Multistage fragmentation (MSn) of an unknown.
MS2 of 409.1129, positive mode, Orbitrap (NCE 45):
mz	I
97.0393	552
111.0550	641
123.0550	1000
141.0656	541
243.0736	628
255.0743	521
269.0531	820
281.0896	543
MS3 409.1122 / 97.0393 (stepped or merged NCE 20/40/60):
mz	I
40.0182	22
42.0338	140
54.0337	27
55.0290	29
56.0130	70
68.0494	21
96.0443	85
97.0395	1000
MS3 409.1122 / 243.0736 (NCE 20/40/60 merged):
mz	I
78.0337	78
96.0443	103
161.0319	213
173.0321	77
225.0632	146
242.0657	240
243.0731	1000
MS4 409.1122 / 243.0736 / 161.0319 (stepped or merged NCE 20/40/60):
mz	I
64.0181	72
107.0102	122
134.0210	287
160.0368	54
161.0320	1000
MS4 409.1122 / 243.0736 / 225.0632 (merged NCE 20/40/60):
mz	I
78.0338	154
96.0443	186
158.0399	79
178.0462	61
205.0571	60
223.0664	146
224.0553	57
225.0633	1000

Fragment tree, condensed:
C18H16F3N4O4+, minus C14H11F3N2O3 gives C4H5N2O+
C18H16F3N4O4+, minus C7H6N2O3 gives C11H10F3N2O+, minus C5H6O gives C6H4F3N2+
C18H16F3N4O4+, minus C7H6N2O3 gives C11H10F3N2O+, minus H2O gives C11H8F3N2+
PRECURSOR_TYPE: [M+H]+
So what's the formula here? C18H15F3N4O4
What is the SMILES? O=C1C=CN(c2c(F)cc(N3CC(CNc4ccon4)OC3=O)c(F)c2F)CC1
Common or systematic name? Contezolid
